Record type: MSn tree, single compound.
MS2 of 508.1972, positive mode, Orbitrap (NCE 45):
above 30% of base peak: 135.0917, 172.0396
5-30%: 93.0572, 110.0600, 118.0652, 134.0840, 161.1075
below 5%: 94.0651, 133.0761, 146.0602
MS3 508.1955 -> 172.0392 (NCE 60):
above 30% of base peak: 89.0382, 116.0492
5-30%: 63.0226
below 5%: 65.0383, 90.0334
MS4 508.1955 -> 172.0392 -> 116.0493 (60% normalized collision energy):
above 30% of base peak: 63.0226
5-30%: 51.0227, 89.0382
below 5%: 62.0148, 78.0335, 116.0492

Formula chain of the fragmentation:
C27H25F3N5O2+ -(C17H19F3N4)-> C10H6NO2+ -(C2O2)-> C8H6N+
State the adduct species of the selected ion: [M+H]+. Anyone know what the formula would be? C27H24F3N5O2. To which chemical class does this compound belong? Anilides. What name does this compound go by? SPHINX31. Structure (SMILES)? c1(CN2CCN(c3ccc(C(F)(F)F)cc3NC(=O)c3ccc(-c4ccncc4)o3)CC2)ccccn1.
